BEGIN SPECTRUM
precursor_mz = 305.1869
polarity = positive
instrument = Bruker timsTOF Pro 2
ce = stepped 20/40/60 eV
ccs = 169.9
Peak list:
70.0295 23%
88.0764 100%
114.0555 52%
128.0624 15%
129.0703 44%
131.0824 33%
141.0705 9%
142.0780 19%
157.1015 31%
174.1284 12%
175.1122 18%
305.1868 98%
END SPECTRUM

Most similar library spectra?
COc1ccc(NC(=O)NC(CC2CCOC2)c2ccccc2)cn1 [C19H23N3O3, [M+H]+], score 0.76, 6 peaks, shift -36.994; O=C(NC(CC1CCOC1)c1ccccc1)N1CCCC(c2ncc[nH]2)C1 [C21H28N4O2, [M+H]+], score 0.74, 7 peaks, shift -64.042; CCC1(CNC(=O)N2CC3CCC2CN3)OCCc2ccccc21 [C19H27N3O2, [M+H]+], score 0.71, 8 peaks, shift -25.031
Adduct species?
[M+H]+
Give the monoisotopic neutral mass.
304.1787
Formula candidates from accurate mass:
C17H24N2O3 (+3.1 ppm), C15H26F2N2S (+3.8 ppm), C15H21FN6 (-5.1 ppm); 16 CHNOPSFCl formulas within 10 ppm
What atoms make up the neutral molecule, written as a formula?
C17H24N2O3
Assign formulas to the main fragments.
157.1015 C12H13+; 131.0824 C5H11N2O2+; 129.0703 C10H9+; 114.0555 C5H8NO2+; 88.0764 C4H10NO+
Translate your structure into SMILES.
C1COCCN1C(=O)NCC1(CC)OCCc2ccccc21
